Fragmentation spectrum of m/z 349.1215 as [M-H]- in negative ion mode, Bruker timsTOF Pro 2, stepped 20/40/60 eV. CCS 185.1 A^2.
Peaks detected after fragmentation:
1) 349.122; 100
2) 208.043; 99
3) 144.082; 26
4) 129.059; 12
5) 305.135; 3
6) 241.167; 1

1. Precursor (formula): C17H21N2O4S-
2. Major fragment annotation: 208.043 C10H10NO2S-; 144.082 C10H10N-; 129.059 C9H7N-
3. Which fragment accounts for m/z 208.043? C10H10NO2S-
4. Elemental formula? C17H22N2O4S
5. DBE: 8
6. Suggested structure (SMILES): Cc1c(S(=O)(=O)N2CCCC(C)C2C(=O)O)c2ccccc2n1C
7. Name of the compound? 1-[(1,2-dimethyl-1H-indol-3-yl)sulfonyl]-3-methylpiperidine-2-carboxylic acid
